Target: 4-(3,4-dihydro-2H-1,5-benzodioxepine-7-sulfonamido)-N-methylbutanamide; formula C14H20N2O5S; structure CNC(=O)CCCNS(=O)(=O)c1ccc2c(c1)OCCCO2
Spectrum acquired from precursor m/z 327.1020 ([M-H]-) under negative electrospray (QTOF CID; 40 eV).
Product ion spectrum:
-----
79.9814; 0.063
95.0132; 0.051
115.0865; 0.023
134.0625; 0.033
149.0606; 0.168
198.0230; 0.077
200.0021; 0.024
213.0226; 0.362
228.0333; 1.000
-----
